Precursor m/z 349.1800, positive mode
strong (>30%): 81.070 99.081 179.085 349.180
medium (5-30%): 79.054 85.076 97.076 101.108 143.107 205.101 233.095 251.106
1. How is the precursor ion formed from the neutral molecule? [M+H]+
2. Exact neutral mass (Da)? 348.1719
3. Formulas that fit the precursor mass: C23H24O3 (+0.5 ppm), C15H28N2O5S (+2.4 ppm), C17H25N4O2P (+3.5 ppm), C11H19F3N10 (-5.5 ppm); 51 CHNOPSFCl formulas within 10 ppm
4. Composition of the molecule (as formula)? C15H28N2O5S
5. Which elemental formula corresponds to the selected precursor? C15H29N2O5S+
6. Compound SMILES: CC(OCC1CCCCO1)C(=O)N1CCN(S(C)(=O)=O)C(C)C1
7. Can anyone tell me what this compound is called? 1-[(3S)-4-methanesulfonyl-3-methylpiperazin-1-yl]-2-[(oxan-2-yl)methoxy]propan-1-one
8. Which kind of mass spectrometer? Bruker timsTOF Pro 2
9. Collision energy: stepped 20/40/60 eV
10. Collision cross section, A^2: 175.4
